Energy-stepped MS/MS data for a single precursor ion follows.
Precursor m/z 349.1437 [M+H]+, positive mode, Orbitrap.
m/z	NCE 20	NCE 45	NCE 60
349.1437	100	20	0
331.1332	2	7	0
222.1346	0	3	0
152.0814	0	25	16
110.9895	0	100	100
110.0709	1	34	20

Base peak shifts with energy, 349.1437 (C15H21N6O2S+) first, then 110.9895 (C5H3OS+) at the top of the ramp.
Q: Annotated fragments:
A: 110.9895 C5H3OS+
Q: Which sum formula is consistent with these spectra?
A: C15H20N6O2S
Q: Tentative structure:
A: CN(C)c1nc(CNC(=O)c2ccsc2)nc(N2CCOCC2)n1
